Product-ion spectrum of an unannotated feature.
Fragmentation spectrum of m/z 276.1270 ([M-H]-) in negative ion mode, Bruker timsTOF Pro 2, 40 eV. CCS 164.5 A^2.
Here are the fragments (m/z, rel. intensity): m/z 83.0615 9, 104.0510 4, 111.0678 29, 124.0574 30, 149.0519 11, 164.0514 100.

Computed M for [M-H]-: 276.1270 + 1.0073 = 277.1343
Accurate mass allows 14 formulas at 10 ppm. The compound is C13H16FN5O (+1.4 ppm, 8 rings plus double bonds).
Fragment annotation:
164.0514 C9H7FNO-, loss of C4H8N4
124.0574 C7H7FN-, loss of C6H8N4O
111.0678 C4H7N4-, loss of C9H8FNO
104.0510 C7H6N-, loss of C6H9FN4O
Fragments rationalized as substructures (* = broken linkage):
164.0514 *CC(=O)Nc1ccc(C)c(F)c1
124.0574 *Nc1ccc(C)c(F)c1
111.0678 *n1nnnc1CCC
104.0510 *Nc1ccc(C)c(*)c1
Name: N-(3-fluoro-4-methylphenyl)-2-(5-propyl-1H-1,2,3,4-tetrazol-1-yl)acetamide; Formula: C13H16FN5O; SMILES: C(CC)c1nnnn1CC(=O)Nc1ccc(C)c(F)c1
